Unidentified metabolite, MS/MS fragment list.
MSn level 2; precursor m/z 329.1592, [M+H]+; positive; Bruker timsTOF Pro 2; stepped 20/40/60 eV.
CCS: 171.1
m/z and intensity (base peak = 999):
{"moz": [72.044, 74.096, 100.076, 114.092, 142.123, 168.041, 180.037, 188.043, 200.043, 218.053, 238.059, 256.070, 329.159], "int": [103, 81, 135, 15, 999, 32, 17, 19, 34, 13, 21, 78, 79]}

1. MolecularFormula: C15H19F3N4O
2. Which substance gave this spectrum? 4-{[3-cyano-6-(trifluoromethyl)pyridin-2-yl]amino}-N,N-diethylbutanamide
3. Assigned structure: CCN(CC)C(=O)CCCNc1nc(C(F)(F)F)ccc1C#N
